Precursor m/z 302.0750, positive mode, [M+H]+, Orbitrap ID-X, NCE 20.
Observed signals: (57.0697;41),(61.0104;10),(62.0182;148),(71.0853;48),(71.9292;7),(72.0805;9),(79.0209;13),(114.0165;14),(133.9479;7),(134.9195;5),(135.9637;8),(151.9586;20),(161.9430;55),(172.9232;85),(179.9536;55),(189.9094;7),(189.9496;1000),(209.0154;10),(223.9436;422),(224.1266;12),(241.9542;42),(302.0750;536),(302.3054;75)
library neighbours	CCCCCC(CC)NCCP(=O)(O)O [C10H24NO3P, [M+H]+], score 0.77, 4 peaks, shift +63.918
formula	C13H20BrNO2
fragments	189.9496 C5H5BrNO2+; 172.9232 C5H2BrO2+; 71.0853 C5H11+; 57.0697 C4H9+
diagnostic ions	57.0697 = butyl cation
groups	amide; furan; aryl bromide
smiles	CC(C)CCCC(C)NC(=O)c1ccc(Br)o1
